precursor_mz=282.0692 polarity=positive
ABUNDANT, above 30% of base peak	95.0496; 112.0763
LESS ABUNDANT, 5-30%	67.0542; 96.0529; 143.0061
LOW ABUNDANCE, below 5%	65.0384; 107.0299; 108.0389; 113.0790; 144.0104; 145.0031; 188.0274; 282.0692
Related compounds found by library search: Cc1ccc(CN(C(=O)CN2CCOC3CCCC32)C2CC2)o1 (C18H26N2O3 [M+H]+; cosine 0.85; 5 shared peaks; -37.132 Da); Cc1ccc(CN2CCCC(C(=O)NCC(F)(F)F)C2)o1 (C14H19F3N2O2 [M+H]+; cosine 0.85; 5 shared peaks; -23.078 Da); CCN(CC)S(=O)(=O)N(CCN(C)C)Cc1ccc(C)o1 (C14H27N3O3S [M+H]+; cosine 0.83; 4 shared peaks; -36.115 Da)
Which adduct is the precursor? [M+H-H2O]+
What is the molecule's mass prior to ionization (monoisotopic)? 299.0724
Determine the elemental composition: C14H15ClFNO3
Assign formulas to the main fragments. 143.0061 C7H5ClF+, 112.0763 C6H10NO+, 95.0496 C6H7O+
Functional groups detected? carboxylic acid; amide; benzene ring; aryl fluoride; aryl chloride
Compound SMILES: O=C(Cc1ccc(F)cc1Cl)NC1CCCC1C(=O)O
Instrument: Bruker timsTOF Pro 2
Which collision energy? stepped 20/40/60 eV
CCS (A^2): 157.8
